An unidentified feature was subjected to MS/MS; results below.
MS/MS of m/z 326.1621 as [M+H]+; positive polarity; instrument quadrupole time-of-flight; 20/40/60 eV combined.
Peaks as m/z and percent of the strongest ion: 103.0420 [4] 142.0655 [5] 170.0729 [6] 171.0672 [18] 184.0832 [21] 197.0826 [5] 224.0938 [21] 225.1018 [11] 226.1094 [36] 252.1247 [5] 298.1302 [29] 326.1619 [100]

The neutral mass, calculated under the [M+H]+ assumption, is 326.1621 - 1.0073 = 325.1548 Da.
30 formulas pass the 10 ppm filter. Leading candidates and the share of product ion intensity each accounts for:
C14H28FNO2S2 +0.8 ppm, 91%
C17H19N5O2 +2.9 ppm, 100%
C13H24FNO7 +3.5 ppm, 78%
C9H23N7O4S +4.9 ppm, 70%
C14H20F5N3 -9.0 ppm, 60%
Chosen: C17H19N5O2. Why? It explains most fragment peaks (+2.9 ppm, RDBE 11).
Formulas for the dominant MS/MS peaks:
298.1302 C15H16N5O2+, loss of ethylene (C2H4)
252.1247 C14H14N5+, loss of C3H6O2
226.1094 C12H12N5+, loss of C5H8O2
224.0938 C12H10N5+, loss of C5H10O2
197.0826 C11H9N4+, loss of C6H11NO2
Proposed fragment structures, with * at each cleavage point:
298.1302 *OC(=O)C(C)N(C)c1cc(-c2ccccc2)nc2ncnn12
252.1247 *C(C)N(C)c1cc(-c2ccccc2)nc2ncnn12
226.1094 *N(C)c1cc(-c2ccccc2)nc2ncnn12
224.0938 *N(C)c1cc(-c2ccccc2)nc2ncnn12
The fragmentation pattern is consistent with CCOC(=O)C(C)N(C)c1cc(-c2ccccc2)nc2ncnn12, formula C17H19N5O2.
